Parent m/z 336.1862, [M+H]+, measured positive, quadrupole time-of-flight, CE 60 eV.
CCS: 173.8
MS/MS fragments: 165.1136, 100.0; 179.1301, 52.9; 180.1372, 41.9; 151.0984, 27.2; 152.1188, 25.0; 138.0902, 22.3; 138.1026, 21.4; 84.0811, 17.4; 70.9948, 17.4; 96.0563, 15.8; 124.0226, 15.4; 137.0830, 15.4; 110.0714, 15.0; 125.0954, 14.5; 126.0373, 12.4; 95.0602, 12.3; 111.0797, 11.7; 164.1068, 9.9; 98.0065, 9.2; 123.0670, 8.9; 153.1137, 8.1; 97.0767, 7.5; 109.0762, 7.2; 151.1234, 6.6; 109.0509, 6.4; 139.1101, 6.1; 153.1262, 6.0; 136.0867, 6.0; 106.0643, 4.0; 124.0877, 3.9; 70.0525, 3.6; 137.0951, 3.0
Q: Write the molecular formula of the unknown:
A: C16H25N5OS
Q: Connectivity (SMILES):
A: COC(C)c1nc(CN2CCn3c(nnc3C(C)(C)C)C2)cs1
